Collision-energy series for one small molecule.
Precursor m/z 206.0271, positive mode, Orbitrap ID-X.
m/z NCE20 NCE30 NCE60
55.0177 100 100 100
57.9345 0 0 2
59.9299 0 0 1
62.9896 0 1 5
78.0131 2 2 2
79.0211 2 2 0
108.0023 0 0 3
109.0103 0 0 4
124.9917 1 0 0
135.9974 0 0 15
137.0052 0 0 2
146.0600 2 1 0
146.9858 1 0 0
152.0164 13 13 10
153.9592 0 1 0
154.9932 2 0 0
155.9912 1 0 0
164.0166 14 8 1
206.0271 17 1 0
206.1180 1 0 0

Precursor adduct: [M+H-H2O]+
Top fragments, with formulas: 164.0166 C8H6NOS+, 152.0164 C7H6NOS+, 55.0177 C3H3O+
Elemental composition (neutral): C10H9NO3S
Report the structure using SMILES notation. O=C(O)CCn1sc2ccccc2c1=O
